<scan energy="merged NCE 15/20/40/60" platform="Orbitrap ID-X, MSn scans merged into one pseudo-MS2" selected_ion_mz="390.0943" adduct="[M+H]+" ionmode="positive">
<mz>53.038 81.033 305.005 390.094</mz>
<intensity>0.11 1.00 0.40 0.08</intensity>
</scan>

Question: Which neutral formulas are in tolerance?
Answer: C11H21Cl2N5O6 (+0.3 ppm), C18H19N3O3S2 (+0.6 ppm), C13H26Cl2N3O2PS (+2.5 ppm); 80 CHNOPSFCl formulas within 5 ppm
Question: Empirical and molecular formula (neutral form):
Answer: C18H19N3O3S2
Question: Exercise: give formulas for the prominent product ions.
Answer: 305.005 C13H9N2O3S2+; 81.033 C5H5O+; 53.038 C4H5+
Question: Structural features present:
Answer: amide, thioether, furan, thiophene, pyrimidine
Question: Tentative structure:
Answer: O=C(CSc1nc2ccsc2c(=O)n1Cc1ccco1)NC1CCCC1
